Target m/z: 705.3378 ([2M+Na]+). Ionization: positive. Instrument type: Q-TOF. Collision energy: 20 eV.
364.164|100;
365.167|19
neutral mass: 341.1739
formula: C19H23N3O3
precursor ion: C38H46N6NaO6+
